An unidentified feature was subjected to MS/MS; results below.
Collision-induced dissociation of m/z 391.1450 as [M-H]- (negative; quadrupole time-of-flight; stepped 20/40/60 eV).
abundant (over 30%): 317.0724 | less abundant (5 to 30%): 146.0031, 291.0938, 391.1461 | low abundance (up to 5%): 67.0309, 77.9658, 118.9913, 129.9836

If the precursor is [M-H]-, then M = 391.1450 + 1.0073 = 392.1523 Da.
formula_candidates=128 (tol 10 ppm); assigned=C18H24N4O4S; error=+1.1 ppm; rdbe=9
The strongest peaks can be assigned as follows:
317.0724 C14H13N4O3S-, loss of C4H10O
291.0938 C13H15N4O2S-, loss of a Boc group, as isobutene + CO2 (C5H8O2)
146.0031 C3H4N3O2S-, loss of C15H19NO2
129.9836 C3H2N2O2S-, loss of C15H21N2O2
77.9658 NO2S-, loss of C18H23N3O2
67.0309 C3H3N2-, loss of C15H20N2O4S
Q: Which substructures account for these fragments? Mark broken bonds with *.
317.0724 *C(=O)NCc1ccc2c(c1)CCC2NS(=O)(=O)c1cn[nH]c1
291.0938 *NCc1ccc2c(c1)CCC2NS(=O)(=O)c1cn[nH]c1
146.0031 *NS(=O)(=O)c1cn[nH]c1
129.9836 *S(=O)(=O)c1cn[nH]c1
The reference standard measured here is tert-butyl N-{[1-(1H-pyrazole-4-sulfonamido)-2,3-dihydro-1H-inden-5-yl]methyl}carbamate, C18H24N4O4S, c12cc(CNC(=O)OC(C)(C)C)ccc1C(NS(=O)(=O)c1cn[nH]c1)CC2.
